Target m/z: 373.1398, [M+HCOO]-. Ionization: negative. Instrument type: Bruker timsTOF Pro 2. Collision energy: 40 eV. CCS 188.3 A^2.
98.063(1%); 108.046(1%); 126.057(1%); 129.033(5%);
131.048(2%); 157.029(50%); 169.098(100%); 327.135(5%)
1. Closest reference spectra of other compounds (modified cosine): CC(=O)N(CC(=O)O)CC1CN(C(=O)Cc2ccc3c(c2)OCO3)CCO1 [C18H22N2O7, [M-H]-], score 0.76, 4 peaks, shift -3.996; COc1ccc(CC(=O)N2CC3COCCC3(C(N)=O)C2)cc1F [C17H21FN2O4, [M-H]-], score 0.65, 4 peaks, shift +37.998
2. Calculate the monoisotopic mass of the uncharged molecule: 328.1423
3. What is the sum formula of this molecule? C18H20N2O4
4. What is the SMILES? NC(=O)C12CCOCC1CN(C(=O)Cc1cc3ccccc3o1)C2
